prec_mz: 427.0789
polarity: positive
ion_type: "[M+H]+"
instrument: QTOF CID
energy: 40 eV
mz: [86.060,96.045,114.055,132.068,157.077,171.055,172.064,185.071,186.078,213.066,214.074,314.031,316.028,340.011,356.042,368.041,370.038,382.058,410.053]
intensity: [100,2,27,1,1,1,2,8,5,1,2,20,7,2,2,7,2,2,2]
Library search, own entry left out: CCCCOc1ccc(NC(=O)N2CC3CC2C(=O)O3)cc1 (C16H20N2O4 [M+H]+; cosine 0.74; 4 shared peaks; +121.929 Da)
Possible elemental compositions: C13H18Cl2F2N8S (-0.9 ppm), C16H19ClF3N2O4P (-1.6 ppm), C13H20ClN4O8P (+2.1 ppm), C18H14ClF3N4O3 (+2.3 ppm), C15H18Cl2F6N2O (+3.7 ppm); 307 CHNOPSFCl formulas within 10 ppm
MolecularFormula: C18H14ClF3N4O3
What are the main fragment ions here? 368.041 C16H10ClF3N3O2+, 314.031 C13H8ClF3N3O+, 185.071 C11H9N2O+, 86.060 C4H8NO+
Groups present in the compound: amide, benzene ring, pyridine, trifluoromethyl, aryl chloride
What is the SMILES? o1nc(-c2ccc(Oc3ncc(C(F)(F)F)cc3Cl)cc2)nc1CCCC(N)=O
